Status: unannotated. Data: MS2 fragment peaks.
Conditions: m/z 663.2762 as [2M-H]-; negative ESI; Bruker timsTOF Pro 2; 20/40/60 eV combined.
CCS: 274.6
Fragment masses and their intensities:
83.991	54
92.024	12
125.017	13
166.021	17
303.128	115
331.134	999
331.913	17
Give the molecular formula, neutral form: C15H20N6OS
Best-matching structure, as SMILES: O=C(NCc1nc(-c2nn[nH]n2)cs1)C1C(C=C(C)C)C1(C)C
